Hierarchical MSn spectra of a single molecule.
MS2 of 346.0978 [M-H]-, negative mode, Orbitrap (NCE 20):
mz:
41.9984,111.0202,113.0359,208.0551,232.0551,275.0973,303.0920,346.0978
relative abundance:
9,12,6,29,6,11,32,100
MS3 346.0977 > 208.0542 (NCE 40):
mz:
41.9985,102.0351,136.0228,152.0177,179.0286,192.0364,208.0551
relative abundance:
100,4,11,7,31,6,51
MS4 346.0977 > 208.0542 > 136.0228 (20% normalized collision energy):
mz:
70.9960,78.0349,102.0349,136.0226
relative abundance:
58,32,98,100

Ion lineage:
C15H16N5O3S- -(C6H6N2O2)-> C9H10N3OS-
What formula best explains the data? C15H17N5O3S. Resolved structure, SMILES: Cc1sc2nc(CN3CCN4C(=O)NC(=O)C4C3)[nH]c(=O)c2c1C.
